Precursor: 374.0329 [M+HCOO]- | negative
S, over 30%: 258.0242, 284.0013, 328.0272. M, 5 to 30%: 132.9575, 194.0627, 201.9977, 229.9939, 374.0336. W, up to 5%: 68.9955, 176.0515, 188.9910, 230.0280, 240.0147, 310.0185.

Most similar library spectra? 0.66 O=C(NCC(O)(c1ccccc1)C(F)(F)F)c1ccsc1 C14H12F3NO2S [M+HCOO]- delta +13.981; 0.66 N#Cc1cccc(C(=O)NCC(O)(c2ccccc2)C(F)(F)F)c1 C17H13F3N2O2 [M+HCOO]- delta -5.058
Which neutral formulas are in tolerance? C11H11F4NO4S (+0.6 ppm), C8H16Cl2F3N3OS (+1.1 ppm), C9H8FN7O4S (+1.4 ppm), C14H8ClN5O3 (+9.5 ppm); 87 CHNOPSFCl formulas within 10 ppm
Which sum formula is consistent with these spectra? C11H11F4NO4S
MS2 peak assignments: 328.0272 C11H10F4NO4S-; 258.0242 C10H9FNO4S-; 194.0627 C10H9FNO2-
Molecule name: (3R,4S)-1-(4-fluoro-2-trifluoromethanesulfonylphenyl)pyrrolidine-3,4-diol
Structural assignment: N1(c2ccc(F)cc2S(=O)(=O)C(F)(F)F)CC(O)C(O)C1
Instrument: Bruker timsTOF Pro 2
Which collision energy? 20 eV
Collision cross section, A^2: 166.6
